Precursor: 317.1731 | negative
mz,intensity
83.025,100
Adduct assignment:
[M-H]-
MolecularFormula:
C15H22N6O2
Fragment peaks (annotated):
83.025 C3H3N2O-
How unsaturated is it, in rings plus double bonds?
8
functional_groups:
amide; tertiary amine; piperidine; pyrazole
SMILES:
Cc1nonc1C(=O)NCC1CCCN(C)C1c1ccnn1C
Instrument:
Bruker timsTOF Pro 2
Which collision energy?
20 eV
CCS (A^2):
175.9
